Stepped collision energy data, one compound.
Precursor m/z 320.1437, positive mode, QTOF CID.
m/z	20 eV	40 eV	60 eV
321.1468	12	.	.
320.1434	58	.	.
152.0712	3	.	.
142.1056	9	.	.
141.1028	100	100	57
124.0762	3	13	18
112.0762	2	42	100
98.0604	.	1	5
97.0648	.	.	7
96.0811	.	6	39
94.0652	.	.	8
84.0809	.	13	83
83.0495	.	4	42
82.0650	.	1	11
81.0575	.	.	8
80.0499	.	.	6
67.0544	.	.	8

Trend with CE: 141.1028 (C7H13N2O+) dominant early, 112.0762 (C6H10NO+) dominant late.
Q: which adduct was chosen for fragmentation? [M+H]+
Formula: C16H21N3O2S
Which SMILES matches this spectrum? CC1CN(CC(=O)N2CCSc3ccccc32)CC1C(N)=O
